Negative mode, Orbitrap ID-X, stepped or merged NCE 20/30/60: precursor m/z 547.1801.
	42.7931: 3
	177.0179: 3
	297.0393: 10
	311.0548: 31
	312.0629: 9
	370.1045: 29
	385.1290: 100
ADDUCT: [M-H]-
FORMULA: C27H32O12
FRAGMENTS: 385.1290 C21H21O7-; 370.1045 C20H18O7-; 312.0629 C17H12O6-; 311.0548 C17H11O6-; 297.0393 C16H9O6-
CLASS: Phenylpropanoids and polyketides > Flavonoids
GROUPS: phenol, alcohol, methoxy, glycoside, benzene ring
NAME: Maohuoside A
SMILES: COc1ccc(-c2oc3c(CCC(C)(C)O)c(OC4OC(CO)C(O)C(O)C4O)cc(O)c3c(=O)c2O)cc1
